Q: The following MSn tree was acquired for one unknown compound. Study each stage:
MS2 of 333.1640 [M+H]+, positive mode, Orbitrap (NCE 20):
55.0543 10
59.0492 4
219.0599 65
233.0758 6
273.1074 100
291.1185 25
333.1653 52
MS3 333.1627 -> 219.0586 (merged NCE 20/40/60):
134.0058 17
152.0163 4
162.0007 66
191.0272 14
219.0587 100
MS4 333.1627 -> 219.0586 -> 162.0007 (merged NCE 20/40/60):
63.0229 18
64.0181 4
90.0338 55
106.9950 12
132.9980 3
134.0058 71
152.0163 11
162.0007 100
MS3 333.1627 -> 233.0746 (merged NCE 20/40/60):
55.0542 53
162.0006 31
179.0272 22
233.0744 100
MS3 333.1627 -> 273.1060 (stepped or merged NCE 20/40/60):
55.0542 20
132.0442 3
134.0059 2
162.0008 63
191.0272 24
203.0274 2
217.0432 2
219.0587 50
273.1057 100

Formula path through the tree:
C18H25N2O2S+ -(C7H14O)-> C11H11N2OS+ -(C3H7N)-> C8H4NOS+
C18H25N2O2S+ -(C6H12O)-> C12H13N2OS+
C18H25N2O2S+ -(C3H8O)-> C15H17N2OS+
Question: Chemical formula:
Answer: C18H24N2O2S
Question: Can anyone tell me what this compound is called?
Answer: N-(6-tert-butyl-3-cyano-4,5,6,7-tetrahydro-1-benzothien-2-yl)tetrahydro-2-furancarboxamide
Question: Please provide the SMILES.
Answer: CC(C)(C)C1CCc2c(sc(NC(=O)C3CCCO3)c2C#N)C1
